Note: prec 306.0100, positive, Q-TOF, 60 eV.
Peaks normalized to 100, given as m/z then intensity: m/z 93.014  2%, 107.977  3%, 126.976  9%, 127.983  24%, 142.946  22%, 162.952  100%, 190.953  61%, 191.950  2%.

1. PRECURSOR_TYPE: [M+H]+
2. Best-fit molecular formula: C12H10Cl2FNO3
3. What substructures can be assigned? carboxylic acid; amide; benzene ring; pyrrolidine; aryl fluoride; aryl chloride
4. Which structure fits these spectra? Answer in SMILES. O=C(O)C1CCCN1C(=O)c1cc(F)c(Cl)cc1Cl
5. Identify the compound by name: (2R)-1-(2,4-dichloro-5-fluorobenzoyl)pyrrolidine-2-carboxylic acid
